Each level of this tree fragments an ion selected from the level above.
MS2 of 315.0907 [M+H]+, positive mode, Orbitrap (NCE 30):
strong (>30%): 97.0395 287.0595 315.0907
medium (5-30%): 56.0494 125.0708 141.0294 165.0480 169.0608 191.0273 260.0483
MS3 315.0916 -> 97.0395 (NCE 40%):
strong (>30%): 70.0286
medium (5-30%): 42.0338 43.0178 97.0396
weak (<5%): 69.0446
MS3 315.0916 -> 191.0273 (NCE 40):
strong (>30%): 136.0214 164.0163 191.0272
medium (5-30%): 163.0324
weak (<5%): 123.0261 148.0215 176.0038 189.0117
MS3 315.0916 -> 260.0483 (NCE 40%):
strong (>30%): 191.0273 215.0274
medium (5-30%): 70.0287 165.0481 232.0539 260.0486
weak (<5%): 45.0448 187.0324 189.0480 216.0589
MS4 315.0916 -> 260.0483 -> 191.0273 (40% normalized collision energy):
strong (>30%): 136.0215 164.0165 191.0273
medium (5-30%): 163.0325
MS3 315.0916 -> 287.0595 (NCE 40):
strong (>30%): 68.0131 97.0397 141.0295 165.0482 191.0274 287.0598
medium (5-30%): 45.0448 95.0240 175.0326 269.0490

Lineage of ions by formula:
C15H15N4O2S+ -(C11H10N2OS)-> C4H5N2O+
C15H15N4O2S+ -(C6H8N2O)-> C9H7N2OS+
C15H15N4O2S+ -(C3H5N)-> C12H10N3O2S+ -(C3H3NO)-> C9H7N2OS+
C15H15N4O2S+ -(C2H4)-> C13H11N4O2S+
formula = C15H14N4O2S
smiles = CCOc1cc(C(=O)Nc2nc3c(C)cccc3s2)ncn1
